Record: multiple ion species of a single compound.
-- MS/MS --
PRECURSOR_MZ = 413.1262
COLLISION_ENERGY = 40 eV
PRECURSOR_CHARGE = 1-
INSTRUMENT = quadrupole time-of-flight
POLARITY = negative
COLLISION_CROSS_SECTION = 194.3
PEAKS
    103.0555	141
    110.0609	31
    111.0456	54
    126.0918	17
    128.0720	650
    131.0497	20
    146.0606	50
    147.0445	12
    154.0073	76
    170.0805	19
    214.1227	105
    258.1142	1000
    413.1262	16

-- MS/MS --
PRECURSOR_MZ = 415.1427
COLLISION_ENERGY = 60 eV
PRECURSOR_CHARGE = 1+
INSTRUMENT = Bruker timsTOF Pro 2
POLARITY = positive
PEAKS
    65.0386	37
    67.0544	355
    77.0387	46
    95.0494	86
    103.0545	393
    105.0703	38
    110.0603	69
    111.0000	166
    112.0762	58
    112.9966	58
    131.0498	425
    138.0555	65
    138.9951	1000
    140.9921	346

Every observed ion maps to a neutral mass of 414.1335 from 413.1262 as [M-H]-; 414.1354 from 415.1427 as [M+H]+.
{"formula": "C22H23ClN2O4", "fragments": "from the [M-H]- precursor, 258.1142 C15H16NO3-; 214.1227 C14H16NO-; 154.0073 C7H5ClNO-; 128.0720 C6H10NO2-; 103.0555 C8H7-", "smiles": "C(=O)(NC(CC(=O)NC1CCC(C(=O)O)C1)c1ccccc1)c1ccccc1Cl"}
